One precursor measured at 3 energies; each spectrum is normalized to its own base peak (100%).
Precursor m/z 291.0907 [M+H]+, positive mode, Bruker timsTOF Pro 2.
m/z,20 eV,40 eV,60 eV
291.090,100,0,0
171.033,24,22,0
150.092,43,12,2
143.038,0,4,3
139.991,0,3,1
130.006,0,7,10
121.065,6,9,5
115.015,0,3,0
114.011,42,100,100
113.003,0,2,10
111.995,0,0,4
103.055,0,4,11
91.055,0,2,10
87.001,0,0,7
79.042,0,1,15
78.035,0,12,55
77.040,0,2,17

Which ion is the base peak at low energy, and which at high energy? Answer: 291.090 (C15H16ClN2O2+) and 114.011 (C5H5ClN+), respectively.
Empirical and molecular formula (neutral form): C15H15ClN2O2. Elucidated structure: CC(c1cccc(O)c1)N(C)C(=O)c1ccncc1Cl.
